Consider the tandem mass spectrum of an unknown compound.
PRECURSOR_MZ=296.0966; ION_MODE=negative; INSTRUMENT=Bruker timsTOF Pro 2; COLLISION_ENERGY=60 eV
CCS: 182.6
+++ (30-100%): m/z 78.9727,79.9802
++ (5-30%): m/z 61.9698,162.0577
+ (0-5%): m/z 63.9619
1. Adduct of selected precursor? [M-H]-
2. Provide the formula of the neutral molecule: C14H19NO4S
3. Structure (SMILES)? CC(C)C1(S(=O)(=O)NCc2cccc(C(=O)O)c2)CC1
